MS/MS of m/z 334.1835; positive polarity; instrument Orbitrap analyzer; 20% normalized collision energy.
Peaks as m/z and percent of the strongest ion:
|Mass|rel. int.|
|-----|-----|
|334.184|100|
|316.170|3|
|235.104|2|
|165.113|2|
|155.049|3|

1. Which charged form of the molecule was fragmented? [M+H]+
2. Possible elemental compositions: C17H21F2N5 (-0.8 ppm), C12H27N7S2 (-2.1 ppm), C16H25F2NO4 (+3.2 ppm); 12 CHNOPSFCl formulas within 5 ppm
3. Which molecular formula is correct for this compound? C17H21F2N5
4. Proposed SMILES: C1CN(Cc2ccc(F)cc2F)CCN1c1ccnc(NCC)n1
